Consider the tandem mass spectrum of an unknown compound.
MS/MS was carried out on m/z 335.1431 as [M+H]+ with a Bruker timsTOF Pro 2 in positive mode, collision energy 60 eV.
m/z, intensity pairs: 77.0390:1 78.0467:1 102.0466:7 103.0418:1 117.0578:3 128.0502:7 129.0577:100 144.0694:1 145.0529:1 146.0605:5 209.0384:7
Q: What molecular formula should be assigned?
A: C17H22N2O3S
Q: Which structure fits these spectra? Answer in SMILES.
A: CC(CO)N(CC1CCC1)S(=O)(=O)c1cccc2ncccc12
